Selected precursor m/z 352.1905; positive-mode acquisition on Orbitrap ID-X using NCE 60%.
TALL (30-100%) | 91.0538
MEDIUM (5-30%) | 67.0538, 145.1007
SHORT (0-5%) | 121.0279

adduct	[M+H]+
precursor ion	C22H26NO3+
formula	C22H25NO3
smiles	C(=O)(NC(C)C1COc2ccccc2O1)C1(c2ccccc2)CCCC1
name	N-[1-(2,3-dihydro-1,4-benzodioxin-2-yl)ethyl]-1-phenylcyclopentanecarboxamide
